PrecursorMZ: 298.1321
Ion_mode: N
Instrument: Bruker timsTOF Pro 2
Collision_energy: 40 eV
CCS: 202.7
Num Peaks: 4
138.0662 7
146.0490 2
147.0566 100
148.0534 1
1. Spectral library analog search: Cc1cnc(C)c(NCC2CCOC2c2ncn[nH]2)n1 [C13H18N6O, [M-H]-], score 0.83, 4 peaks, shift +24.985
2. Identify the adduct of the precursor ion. [M-H]-
3. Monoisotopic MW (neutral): 299.1382
4. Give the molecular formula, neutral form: C15H17N5O2
5. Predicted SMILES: Cc1ccc2oc(N3CCC(c4nc(=O)[nH][nH]4)CC3)nc2c1
